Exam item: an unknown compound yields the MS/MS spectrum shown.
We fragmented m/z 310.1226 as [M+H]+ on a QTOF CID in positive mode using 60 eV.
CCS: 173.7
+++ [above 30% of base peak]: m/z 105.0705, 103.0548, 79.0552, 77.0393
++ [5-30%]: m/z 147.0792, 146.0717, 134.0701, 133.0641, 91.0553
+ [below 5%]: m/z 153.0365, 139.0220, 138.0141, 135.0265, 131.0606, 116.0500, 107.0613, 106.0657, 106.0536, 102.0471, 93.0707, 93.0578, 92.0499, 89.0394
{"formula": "C14H19N3O3S", "smiles": "CCc1ccc(S(=O)(=O)Nc2noc(C(C)(C)C)n2)cc1"}
